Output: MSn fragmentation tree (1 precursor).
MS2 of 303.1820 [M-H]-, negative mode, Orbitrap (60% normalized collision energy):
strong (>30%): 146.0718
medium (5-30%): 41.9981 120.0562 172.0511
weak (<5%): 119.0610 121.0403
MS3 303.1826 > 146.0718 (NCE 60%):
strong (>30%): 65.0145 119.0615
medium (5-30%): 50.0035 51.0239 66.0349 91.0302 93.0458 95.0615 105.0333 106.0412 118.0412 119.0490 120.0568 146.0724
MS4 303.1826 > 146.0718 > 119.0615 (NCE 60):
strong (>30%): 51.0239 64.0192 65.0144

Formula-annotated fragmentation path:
C16H23N4O2- -(C8H15NO2)-> C8H8N3- -(CHN)-> C7H7N2-
Which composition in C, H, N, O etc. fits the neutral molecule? C16H24N4O2. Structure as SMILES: C(N(CCC)C(=O)Nc1ccn2cc(C)nc2c1)C(C)(C)O.
